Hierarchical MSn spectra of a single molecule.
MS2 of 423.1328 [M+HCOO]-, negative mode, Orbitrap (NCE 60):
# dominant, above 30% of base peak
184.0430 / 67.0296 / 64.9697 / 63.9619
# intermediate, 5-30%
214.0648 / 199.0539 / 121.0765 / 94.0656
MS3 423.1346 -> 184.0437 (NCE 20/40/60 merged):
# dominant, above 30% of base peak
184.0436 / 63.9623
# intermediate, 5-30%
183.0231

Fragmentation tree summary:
C18H23N4O6S- -(C10H13N3O4)-> C8H10NO2S-
Question: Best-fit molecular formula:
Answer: C17H22N4O4S
Question: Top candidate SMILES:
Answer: CN(C)c1cccc(S(=O)(=O)N2CCCC(n3cc(C(=O)O)cn3)C2)c1
